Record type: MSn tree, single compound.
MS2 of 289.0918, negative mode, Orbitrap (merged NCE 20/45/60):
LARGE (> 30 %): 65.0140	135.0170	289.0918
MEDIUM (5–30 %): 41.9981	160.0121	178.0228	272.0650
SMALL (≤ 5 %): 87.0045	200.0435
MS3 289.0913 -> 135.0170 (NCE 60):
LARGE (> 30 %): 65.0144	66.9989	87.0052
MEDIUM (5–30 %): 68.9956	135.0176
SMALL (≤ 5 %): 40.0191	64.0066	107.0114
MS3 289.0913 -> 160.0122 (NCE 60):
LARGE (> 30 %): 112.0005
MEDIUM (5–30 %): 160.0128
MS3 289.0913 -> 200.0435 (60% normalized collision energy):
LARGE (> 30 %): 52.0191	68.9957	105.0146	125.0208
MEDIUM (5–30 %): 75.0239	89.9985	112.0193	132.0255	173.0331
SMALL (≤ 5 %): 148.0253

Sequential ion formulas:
C11H12F3N4O2- -(C7H10N2O2)-> C4H2F3N2-
C11H12F3N4O2- -(C6H11NO2)-> C5HF3N3-
C11H12F3N4O2- -(C3H7NO2)-> C8H5F3N3-
Adduct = [M-H]-
Formula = C11H13F3N4O2
Smiles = NC(=O)C1CCCN(C(=O)c2cc(C(F)(F)F)[nH]n2)C1
